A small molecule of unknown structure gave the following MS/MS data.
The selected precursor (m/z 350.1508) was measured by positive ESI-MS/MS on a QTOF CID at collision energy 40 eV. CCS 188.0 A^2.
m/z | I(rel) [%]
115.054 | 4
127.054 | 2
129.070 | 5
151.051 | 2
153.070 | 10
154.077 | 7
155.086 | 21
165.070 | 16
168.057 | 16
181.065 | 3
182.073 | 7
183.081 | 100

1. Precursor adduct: [M+H]+
2. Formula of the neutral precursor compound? C20H19N3O3
3. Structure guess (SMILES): Cc1n[nH]c(=O)c(C(=O)NCc2cccc(Oc3ccccc3)c2)c1C
